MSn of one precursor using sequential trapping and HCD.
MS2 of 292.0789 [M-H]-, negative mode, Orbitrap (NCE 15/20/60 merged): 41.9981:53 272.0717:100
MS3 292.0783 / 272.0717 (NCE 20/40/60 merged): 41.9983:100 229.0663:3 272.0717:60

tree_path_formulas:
C15H12F2NO3-, minus FH gives C15H11FNO3-
FORMULA	C15H13F2NO3
SMILES	CCc1cc(O)c(Oc2ccc(C(N)=O)cc2F)cc1F
